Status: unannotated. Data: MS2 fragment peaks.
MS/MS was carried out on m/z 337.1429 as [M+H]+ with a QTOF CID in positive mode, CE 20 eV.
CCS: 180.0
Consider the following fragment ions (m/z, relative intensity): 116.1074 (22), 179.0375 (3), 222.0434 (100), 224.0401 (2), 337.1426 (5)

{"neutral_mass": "336.1353", "formula": "C16H21ClN4O2", "smiles": "CC1COCCCN1C(=O)NCc1nc2cccc(Cl)c2n1C"}
